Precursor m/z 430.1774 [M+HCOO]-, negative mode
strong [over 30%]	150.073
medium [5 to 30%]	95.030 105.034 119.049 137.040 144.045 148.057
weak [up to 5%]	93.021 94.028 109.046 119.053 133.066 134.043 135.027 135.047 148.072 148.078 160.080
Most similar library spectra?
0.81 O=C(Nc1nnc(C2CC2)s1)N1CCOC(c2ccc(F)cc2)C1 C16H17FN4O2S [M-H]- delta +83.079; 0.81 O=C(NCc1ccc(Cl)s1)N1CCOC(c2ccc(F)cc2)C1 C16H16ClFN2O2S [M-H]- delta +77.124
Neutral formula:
C21H24FN3O3
Peak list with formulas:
150.073 C9H9FN-; 148.057 C9H7FN-; 144.045 C9H6NO-; 137.040 C8H6FO-; 133.066 C9H9O-; 119.049 C8H7O-; 105.034 C7H5O-; 95.030 C6H4F-
Candidate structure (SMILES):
O=C(NCc1ccnc(OCC2CC2)c1)N1CCOC(c2ccc(F)cc2)C1
Which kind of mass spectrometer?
Bruker timsTOF Pro 2
Energy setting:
60 eV
CCS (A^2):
207.1
